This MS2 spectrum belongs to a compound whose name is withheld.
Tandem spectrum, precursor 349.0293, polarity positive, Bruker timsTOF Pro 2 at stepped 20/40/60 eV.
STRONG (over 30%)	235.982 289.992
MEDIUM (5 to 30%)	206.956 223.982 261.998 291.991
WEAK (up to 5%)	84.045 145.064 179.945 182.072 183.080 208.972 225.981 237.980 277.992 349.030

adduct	[M+H]+
neutral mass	348.0222
precursor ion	C14H14BrN4O2+
fragments	289.992 C12H9BrN3O+; 235.982 C9H7BrN3+; 206.956 C8H4BrN2+
formula	C14H13BrN4O2
name	1-acetyl-N-(6-bromo-1,8-naphthyridin-2-yl)azetidine-3-carboxamide
smiles	CC(=O)N1CC(C(=O)Nc2ccc3cc(Br)cnc3n2)C1
